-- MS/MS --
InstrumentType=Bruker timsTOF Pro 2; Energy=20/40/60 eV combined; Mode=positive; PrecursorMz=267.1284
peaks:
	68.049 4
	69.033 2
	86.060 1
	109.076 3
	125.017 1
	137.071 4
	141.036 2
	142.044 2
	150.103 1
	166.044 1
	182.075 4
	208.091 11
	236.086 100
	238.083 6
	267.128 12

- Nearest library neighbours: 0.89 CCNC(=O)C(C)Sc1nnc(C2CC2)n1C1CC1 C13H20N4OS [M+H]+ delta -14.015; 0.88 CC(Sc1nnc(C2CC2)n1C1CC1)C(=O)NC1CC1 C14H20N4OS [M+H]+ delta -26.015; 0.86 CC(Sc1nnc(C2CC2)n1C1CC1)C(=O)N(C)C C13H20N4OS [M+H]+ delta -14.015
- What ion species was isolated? [M+H]+
- Anyone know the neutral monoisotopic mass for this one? 266.1201
- Anyone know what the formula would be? C12H18N4OS
- Formula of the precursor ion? C12H19N4OS+
- Fragmentation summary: 236.086 C11H14N3OS+, 208.091 C10H14N3S+, 182.075 C8H12N3S+, 68.049 C4H6N+
- Structure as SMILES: CNC(=O)C(C)Sc1nnc(C2CC2)n1C1CC1
